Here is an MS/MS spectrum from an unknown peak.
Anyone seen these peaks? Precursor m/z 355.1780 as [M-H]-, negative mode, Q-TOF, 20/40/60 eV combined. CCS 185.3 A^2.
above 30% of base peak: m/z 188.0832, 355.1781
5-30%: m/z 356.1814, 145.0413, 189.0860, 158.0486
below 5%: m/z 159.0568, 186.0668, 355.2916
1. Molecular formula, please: C19H24N4O3
2. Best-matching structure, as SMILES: C(c1nc2ccccc2c(=O)[nH]1)N(C)C(=O)C1CCCN(C(=O)CC)C1
3. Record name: N-methyl-N-[(4-oxo-3,4-dihydroquinazolin-2-yl)methyl]-1-propanoylpiperidine-3-carboxamide
